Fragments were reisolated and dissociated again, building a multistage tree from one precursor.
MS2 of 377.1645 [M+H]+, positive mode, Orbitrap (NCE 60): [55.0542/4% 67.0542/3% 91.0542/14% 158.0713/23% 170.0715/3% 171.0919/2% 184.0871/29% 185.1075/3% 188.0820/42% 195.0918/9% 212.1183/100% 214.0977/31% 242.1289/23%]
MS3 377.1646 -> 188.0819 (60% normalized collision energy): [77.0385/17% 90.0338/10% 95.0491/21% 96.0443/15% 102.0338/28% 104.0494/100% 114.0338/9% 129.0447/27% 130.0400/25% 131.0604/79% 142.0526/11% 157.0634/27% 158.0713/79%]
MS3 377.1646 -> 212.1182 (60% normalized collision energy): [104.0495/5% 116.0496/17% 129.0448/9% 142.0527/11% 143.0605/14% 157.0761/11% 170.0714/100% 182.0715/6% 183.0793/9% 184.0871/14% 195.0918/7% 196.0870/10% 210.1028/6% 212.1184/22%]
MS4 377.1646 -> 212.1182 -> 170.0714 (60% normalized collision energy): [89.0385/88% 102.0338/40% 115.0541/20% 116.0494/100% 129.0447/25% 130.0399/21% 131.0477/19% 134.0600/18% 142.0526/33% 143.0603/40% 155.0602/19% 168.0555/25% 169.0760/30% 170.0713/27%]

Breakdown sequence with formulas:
C18H25N4O3S+ -(C8H15NO2S)-> C10H10N3O+
C18H25N4O3S+ -(C5H11NO3S)-> C13H14N3+ -(C3H6)-> C10H8N3+
1. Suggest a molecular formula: C18H24N4O3S
2. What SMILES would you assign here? N1(c2nc3c(cc2C#N)COCC3)CCCC(N(C)S(=O)(=O)C2CC2)C1
